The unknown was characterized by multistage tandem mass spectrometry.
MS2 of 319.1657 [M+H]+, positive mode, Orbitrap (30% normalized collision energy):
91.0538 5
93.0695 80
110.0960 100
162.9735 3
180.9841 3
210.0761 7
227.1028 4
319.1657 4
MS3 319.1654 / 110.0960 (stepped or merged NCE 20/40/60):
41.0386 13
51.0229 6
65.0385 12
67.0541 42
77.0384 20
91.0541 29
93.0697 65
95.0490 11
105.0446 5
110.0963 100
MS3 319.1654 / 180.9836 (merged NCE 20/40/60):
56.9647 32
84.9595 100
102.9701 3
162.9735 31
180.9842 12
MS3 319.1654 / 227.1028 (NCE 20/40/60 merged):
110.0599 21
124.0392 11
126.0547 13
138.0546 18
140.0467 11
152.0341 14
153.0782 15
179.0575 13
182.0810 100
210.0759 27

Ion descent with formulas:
C17H23N2O4+, minus C10H11NO4 gives C7H12N+
C17H23N2O4+, minus C7H8 gives C10H15N2O4+
{"formula": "C17H22N2O4", "smiles": "COc1cc(NC(=O)N2C3C=CCC2CC3)cc(OC)c1OC"}
